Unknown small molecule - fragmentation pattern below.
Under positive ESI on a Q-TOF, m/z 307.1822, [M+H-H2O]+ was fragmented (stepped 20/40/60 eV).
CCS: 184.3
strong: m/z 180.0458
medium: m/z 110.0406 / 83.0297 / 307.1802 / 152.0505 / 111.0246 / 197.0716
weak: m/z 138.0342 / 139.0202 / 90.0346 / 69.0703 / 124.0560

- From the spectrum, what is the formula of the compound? C17H25FN2O3
- Can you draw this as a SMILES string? CC(=O)Nc1ccc(F)c(C(=O)NCC(C)(O)CCC(C)C)c1
- Any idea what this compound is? 5-acetamido-2-fluoro-N-(2-hydroxy-2,5-dimethylhexyl)benzamide
